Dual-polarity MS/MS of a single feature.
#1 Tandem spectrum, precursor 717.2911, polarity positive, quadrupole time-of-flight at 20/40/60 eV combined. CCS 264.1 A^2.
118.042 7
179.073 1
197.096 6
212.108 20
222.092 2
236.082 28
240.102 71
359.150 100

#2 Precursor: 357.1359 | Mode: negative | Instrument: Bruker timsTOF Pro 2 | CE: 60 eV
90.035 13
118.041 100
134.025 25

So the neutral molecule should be 358.1419 from 717.2911 as [2M+H]+; 358.1432 from 357.1359 as [M-H]-.
Assigned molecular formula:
C21H18N4O2
Annotate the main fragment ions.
from the [M-H]- precursor, 134.025 C7H4NO2-; 118.041 C6H4N3-; 90.035 C6H4N-
Which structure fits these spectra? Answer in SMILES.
COc1ccccc1NC(=O)c1ccc(Cn2nnc3ccccc32)cc1
Which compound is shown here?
4-(1H-1,2,3-benzotriazol-1-ylmethyl)-N-(2-methoxyphenyl)benzamide
